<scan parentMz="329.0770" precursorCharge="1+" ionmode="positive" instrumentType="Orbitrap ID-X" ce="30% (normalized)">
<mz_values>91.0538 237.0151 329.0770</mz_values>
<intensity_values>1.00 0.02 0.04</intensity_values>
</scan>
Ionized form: [M+H]+. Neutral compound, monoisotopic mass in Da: 328.0704. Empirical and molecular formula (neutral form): C17H16N2OS2. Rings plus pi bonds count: 11. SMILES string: O=c1[nH]c(SCc2ccccc2)nc2sc3c(c12)CCCC3.
